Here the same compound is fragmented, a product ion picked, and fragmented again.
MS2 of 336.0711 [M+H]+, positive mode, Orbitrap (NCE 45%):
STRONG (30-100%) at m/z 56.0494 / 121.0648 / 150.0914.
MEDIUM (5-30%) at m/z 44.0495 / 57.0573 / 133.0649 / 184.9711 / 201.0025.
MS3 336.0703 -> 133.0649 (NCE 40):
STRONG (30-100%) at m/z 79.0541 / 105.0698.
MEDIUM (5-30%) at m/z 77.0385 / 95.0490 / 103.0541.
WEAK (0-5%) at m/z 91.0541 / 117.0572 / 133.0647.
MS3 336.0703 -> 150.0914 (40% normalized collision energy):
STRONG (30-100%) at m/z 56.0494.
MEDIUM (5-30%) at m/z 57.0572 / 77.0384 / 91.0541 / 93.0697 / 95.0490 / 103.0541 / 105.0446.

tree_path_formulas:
C15H19BrN3O+ -(C6H10BrN3)-> C9H9O+
C15H19BrN3O+ -(C6H7BrN2)-> C9H12NO+
Formula: C15H18BrN3O
Smiles: Brc1cnn(CC2CN(CCOc3ccccc3)C2)c1
